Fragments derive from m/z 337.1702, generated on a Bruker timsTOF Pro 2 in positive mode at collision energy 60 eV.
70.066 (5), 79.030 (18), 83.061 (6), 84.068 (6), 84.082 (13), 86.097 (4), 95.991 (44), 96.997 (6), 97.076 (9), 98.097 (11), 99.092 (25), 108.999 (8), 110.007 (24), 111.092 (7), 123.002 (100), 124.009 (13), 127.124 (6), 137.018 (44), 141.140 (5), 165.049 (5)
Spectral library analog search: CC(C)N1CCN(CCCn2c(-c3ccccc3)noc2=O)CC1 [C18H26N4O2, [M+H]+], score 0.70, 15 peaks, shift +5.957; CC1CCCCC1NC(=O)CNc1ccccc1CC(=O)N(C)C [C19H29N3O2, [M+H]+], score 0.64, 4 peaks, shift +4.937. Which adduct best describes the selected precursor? [M+H]+. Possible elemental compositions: C17H30Cl2O2 (+1.9 ppm), C16H30ClO3P (+2.4 ppm), C16H24N4O2S (+2.8 ppm); 42 CHNOPSFCl formulas within 10 ppm. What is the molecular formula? C16H24N4O2S. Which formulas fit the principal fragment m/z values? 137.018 C6H5N2S+; 123.002 C5H3N2S+; 99.092 C5H11N2+; 84.082 C5H10N+; 79.030 C4H3N2+. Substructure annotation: tertiary amine, piperazine, thiophene. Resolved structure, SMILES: CC(C)N1CCN(CCCn2c(-c3cccs3)noc2=O)CC1.
